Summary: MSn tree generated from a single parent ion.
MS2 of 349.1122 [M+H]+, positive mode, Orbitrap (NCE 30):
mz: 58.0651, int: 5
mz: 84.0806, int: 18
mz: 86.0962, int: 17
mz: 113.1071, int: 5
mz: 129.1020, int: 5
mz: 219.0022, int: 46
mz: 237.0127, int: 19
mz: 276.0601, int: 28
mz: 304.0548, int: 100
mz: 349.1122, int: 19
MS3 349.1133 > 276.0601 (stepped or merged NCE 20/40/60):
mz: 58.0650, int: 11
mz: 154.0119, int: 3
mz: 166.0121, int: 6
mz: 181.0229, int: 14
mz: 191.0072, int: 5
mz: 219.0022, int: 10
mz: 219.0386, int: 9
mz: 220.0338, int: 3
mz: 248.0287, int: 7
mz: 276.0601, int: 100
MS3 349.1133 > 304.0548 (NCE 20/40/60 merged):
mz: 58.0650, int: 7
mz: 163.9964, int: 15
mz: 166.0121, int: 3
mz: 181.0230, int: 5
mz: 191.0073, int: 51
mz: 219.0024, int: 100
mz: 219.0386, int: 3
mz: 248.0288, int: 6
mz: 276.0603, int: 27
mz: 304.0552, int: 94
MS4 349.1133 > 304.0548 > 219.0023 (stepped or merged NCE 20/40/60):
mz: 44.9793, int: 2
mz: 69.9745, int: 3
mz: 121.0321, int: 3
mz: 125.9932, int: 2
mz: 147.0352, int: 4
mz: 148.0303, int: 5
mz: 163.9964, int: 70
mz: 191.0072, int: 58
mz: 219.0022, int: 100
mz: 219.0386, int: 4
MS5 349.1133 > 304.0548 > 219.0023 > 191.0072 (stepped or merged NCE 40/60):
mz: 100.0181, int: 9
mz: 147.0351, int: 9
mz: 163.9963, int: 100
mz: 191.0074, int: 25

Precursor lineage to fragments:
C16H18FN4O2S+ -(C3H7NO)-> C13H11FN3OS+
C16H18FN4O2S+ -(C2H7N)-> C14H11FN3O2S+ -(C4H7NO)-> C10H4FN2OS+ -(CO)-> C9H4FN2S+
- Elemental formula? C16H17FN4O2S
- Tentative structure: CN(C)CCCN(C(=O)c1ccno1)c1nc2ccc(F)cc2s1
